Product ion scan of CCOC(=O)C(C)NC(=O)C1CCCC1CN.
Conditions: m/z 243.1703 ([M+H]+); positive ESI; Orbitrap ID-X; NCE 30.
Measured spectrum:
medium, 5–30 %: 116.0706
large, > 30 %: 44.0495, 81.0698, 109.0648, 118.0863, 126.0914, 152.1070, 226.1440
